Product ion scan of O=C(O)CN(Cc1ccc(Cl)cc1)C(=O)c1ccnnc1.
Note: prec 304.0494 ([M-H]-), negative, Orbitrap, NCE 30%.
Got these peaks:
m/z:
79.0297, 93.0453, 125.0158, 152.0267, 121.0403, 175.0314, 135.0433, 65.0392, 107.0373, 260.0592, 107.0484, 123.0196, 108.0325
relative abundance:
100, 47, 44, 31, 27, 20, 10, 6, 4, 4, 4, 3, 2
ion:
C4H3N2-, -, C7H6Cl-, C8H7ClN-, C6H5N2O-, -, C6H5N3O-, -, -, C13H11ClN3O-, C5H5N3-, -, -
